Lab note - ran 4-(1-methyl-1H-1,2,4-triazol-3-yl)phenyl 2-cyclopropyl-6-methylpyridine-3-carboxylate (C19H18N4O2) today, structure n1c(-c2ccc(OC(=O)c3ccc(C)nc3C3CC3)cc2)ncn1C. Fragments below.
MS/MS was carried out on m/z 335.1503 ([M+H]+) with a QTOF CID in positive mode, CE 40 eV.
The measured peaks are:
+++, > 30 %: 117.0576 [C8H7N+]; 132.0811 [C9H10N+]; 160.0761 [C10H10NO+]. ++, 5–30 %: 131.0733 [C9H9N+]; 176.0823 [C9H10N3O+]. +, ≤ 5 %: 130.0656 [C9H8N+]; 144.0448 [C9H6NO+]; 159.0688; 335.1509 [C19H19N4O2+].
Collision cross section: 189.9
